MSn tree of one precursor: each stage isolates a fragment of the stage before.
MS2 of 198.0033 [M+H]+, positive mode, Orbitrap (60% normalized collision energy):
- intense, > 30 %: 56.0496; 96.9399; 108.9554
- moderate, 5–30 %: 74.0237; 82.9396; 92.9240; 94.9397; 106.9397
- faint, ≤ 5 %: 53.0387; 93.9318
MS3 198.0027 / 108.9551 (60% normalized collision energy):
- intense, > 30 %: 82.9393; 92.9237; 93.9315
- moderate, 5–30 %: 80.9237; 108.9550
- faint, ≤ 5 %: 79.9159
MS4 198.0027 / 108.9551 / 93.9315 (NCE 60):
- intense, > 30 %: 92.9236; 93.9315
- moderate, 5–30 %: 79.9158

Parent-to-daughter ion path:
C5H12NO2Se+, minus C3H7NO2 gives C2H5Se+, minus CH3 gives CH2Se+
Candidate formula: C5H11NO2Se
Class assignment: Organic acids and derivatives > Carboxylic acids and derivatives > Amino acids, peptides, and analogues
Which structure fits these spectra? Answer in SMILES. C[Se]CCC(N)C(=O)O
Can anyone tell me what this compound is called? L-selenomethionine
Found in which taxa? Homo sapiens, Allium sativum
